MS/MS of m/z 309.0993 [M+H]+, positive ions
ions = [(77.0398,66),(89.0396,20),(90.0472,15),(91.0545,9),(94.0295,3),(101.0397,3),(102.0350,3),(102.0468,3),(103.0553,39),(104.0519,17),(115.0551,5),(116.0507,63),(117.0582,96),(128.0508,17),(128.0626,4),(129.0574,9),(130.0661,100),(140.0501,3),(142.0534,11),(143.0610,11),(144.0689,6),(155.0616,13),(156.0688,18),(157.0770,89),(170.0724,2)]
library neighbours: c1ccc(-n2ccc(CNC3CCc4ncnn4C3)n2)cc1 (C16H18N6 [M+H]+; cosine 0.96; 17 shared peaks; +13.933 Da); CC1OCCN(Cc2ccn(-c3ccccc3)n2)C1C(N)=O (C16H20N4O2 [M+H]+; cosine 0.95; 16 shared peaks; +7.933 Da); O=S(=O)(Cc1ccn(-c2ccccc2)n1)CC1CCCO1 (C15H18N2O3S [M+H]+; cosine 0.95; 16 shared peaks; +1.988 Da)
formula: C16H12N4O3
diagnostic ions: 77.0398 = phenyl
rdbe: 13
name: 5-(furan-2-yl)-3-[(1-phenyl-1H-pyrazol-3-yl)methyl]-2,3-dihydro-1,3,4-oxadiazol-2-one
smiles: O=c1oc(-c2ccco2)nn1Cc1ccn(-c2ccccc2)n1
instrument: Bruker timsTOF Pro 2
collision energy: 60 eV
